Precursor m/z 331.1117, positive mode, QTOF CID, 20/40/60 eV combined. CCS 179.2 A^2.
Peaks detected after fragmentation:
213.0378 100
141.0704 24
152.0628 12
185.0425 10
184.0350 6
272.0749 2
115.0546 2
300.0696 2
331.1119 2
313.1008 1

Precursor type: [M+H]+. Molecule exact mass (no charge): 330.1038. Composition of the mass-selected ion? C17H19N2O3S+. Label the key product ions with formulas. 213.0378 C13H9OS+, 185.0425 C12H9S+, 184.0350 C12H8S+. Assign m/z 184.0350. C12H8S+. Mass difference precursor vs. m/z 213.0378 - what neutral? C4H10N2O2. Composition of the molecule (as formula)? C17H18N2O3S. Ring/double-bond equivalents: 10. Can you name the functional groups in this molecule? amide, alcohol, benzene ring, thiophene. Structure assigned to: 2-hydroxy-N-methyl-3-({4H,5H-naphtho[1,2-b]thiophen-2-yl}formamido)propanamide. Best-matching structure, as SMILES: CNC(=O)C(O)CNC(=O)c1cc2c(s1)-c1ccccc1CC2.
